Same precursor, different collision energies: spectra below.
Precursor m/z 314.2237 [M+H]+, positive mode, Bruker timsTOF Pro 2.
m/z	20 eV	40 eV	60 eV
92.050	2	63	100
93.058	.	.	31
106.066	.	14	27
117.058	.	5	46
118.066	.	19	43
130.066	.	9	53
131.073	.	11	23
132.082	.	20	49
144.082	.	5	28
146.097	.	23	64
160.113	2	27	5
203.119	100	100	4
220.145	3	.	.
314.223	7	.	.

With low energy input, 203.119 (C12H15N2O+) is the prominent product ion; with high energy input, 92.050 (C6H6N+) is.
Question: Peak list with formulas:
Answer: 203.119 C12H15N2O+; 160.113 C11H14N+; 146.097 C10H12N+; 144.082 C10H10N+; 132.082 C9H10N+; 130.066 C9H8N+; 118.066 C8H8N+; 117.058 C8H7N+
Question: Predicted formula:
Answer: C19H27N3O
Question: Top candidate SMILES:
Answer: O=C(NC1CC1C1CCC1)N1CCC(Cc2cccnc2)CC1
